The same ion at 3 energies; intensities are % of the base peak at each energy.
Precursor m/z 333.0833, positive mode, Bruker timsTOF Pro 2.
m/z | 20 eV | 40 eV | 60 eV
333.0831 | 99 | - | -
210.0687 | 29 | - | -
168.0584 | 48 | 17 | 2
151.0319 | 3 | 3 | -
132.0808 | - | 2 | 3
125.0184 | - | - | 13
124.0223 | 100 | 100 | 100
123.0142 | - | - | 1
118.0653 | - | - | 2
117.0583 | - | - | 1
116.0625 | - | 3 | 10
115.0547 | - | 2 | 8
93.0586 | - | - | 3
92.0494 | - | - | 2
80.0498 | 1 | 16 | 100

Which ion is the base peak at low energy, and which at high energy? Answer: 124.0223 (C6H6NS+) and 80.0498 (C5H6N+), respectively.
How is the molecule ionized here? [M+H]+. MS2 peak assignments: 210.0687 C11H13ClNO+, 168.0584 C9H11ClN+, 124.0223 C6H6NS+, 116.0625 C9H8+, 80.0498 C5H6N+. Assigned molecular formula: C17H17ClN2OS. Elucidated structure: O=C(CSCc1ccncc1)NC1CC1c1ccccc1Cl.
